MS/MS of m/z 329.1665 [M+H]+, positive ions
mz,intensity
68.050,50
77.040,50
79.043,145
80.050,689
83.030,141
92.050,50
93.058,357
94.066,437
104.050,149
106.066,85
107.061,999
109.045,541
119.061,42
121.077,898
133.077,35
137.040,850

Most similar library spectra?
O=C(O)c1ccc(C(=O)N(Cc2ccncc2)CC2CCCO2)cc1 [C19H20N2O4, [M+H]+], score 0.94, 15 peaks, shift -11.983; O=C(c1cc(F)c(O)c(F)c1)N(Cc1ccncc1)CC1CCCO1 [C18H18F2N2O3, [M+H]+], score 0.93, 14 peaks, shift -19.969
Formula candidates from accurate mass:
C11H23ClF2N6O (+0.7 ppm), C19H21FN2O2 (+1.6 ppm), C11H28N4O3S2 (-3.2 ppm), C9H25ClN8OS (+9.7 ppm); 41 CHNOPSFCl formulas within 10 ppm
Which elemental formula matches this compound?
C19H21FN2O2
Functional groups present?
amide; benzene ring; pyridine; aryl fluoride
Top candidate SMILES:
Cc1ccc(C(=O)N(Cc2ccncc2)CC2CCCO2)c(F)c1
Which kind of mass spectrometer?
Bruker timsTOF Pro 2
Which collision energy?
60 eV
CCS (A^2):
181.5
